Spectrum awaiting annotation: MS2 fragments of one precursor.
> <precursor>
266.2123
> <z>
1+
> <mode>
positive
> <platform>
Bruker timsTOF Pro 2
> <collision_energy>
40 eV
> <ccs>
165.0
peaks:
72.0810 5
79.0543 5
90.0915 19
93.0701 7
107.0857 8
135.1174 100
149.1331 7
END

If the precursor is [M+H]+, then M = 266.2123 - 1.0073 = 265.2050 Da.
Tolerance 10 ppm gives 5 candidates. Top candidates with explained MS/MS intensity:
C9H27N7S +0.6 ppm, 16%
C16H27NO2 +3.2 ppm, 100%
C9H24FN7O +9.0 ppm, 87%
Fragment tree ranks C16H27NO2 first (+3.2 ppm, RDBE 4).
Fragments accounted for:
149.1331 C11H17+, loss of C5H11NO2
135.1174 C10H15+, loss of C6H13NO2
107.0857 C8H11+, loss of C8H17NO2
93.0701 C7H9+, loss of C9H19NO2
90.0915 C4H12NO+, loss of C12H16O
79.0543 C6H7+, loss of C10H21NO2
72.0810 C4H10N+, loss of C12H18O2
For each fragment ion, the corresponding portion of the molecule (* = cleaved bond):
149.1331 *CC12CC3CC(CC(C3)C1)C2
135.1174 *C12CC3CC(CC(C3)C1)C2
90.0915 *N(CC)CCO
72.0810 *CCN(*)CC
Matched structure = 2-(adamantan-1-yl)-N-ethyl-N-(2-hydroxyethyl)acetamide, C16H27NO2, C(=O)(CC12CC3CC(CC(C3)C1)C2)N(CC)CCO
